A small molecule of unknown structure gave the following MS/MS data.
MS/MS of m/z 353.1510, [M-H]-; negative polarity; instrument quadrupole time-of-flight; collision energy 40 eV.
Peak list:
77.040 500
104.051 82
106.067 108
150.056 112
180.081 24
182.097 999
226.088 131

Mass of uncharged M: 354.1580. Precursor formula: C20H21N2O4-. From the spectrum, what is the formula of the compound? C20H22N2O4. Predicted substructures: carboxylic acid; amide; aniline nitrogen; benzene ring; morpholine. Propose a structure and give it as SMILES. CN(c1ccccc1)c1ccccc1C(=O)N1CCOC(CC(=O)O)C1. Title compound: 2-(4-{2-[methyl(phenyl)amino]benzoyl}morpholin-2-yl)acetic acid.
